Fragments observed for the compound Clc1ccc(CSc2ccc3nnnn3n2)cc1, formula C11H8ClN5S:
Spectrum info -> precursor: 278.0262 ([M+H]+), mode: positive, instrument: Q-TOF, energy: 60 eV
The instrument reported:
>30%: [89.039 [C7H5+] 99.000 125.016 [C7H6Cl+]]
5-30%: [90.047 [C7H6+]]
<5%: [63.024 72.984 77.038 [C6H5+] 115.054 121.010 [C7H5S+] 127.055]
CCS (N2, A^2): 165.3
